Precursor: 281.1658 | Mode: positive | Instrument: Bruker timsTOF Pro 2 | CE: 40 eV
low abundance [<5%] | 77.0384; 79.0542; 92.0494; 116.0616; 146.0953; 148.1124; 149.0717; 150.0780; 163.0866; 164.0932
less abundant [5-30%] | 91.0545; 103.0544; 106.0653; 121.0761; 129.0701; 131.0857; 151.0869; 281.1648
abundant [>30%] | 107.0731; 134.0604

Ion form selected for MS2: [M+H]+. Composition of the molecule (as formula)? C18H20N2O. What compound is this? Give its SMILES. Cc1ccc(CC(=O)NCC2(c3ccccc3)CC2)cn1.
